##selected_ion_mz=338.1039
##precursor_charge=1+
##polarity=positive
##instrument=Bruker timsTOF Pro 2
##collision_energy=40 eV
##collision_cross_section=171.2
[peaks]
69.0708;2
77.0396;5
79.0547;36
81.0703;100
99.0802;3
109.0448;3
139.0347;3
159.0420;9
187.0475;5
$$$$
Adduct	[M+H]+
Neutral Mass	337.0959
Precursor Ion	C14H19F3NO3S+
Fragments	159.0420 C8H6F3+; 81.0703 C6H9+; 79.0547 C6H7+
Formula	C14H18F3NO3S
Rdbe	5
Groups	sulfonamide, benzene ring, trifluoromethyl
Smiles	O=S(=O)(NC1CCCOCC1)c1ccc(CC(F)(F)F)cc1
